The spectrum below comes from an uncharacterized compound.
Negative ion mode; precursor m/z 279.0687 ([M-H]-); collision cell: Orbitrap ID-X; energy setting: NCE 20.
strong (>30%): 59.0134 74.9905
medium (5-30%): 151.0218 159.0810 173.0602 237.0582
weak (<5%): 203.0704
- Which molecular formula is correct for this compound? C14H16O4S
- Functional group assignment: carboxylic acid, ketone, thioether, benzene ring
- Report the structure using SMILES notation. O=C(CC(CSC(C)=O)C(=O)O)c1ccc(C)cc1
- Name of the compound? Esonarimod
